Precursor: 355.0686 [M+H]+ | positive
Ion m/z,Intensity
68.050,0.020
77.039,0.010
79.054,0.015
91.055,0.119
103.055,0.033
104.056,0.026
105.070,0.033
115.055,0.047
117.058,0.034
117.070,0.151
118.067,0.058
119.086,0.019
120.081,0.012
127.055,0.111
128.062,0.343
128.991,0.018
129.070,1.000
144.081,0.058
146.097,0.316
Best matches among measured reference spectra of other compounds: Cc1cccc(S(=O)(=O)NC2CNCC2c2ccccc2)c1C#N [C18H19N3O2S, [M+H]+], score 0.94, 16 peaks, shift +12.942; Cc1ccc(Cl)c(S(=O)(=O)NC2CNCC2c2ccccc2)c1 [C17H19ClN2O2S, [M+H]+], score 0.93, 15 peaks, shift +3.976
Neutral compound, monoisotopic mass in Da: 354.0605
Formula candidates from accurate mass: C17H6N8O2 (-0.1 ppm), C16H16ClFN2O2S (+2.3 ppm), C13H14N4O6S (-5.9 ppm); 145 CHNOPSFCl formulas within 10 ppm
Formula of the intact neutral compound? C16H16ClFN2O2S
Looking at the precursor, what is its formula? C16H17ClFN2O2S+
Annotate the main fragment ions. 146.097 C10H12N+; 144.081 C10H10N+; 129.070 C10H9+; 128.062 C10H8+; 127.055 C10H7+; 117.070 C9H9+; 117.058 C8H7N+; 105.070 C8H9+
Which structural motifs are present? secondary amine; sulfonamide; benzene ring; pyrrolidine; aryl fluoride; aryl chloride
Putative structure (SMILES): O=S(=O)(NC1CNCC1c1ccccc1)c1cc(F)cc(Cl)c1
Instrument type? Bruker timsTOF Pro 2
CE: 40 eV
CCS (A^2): 182.4
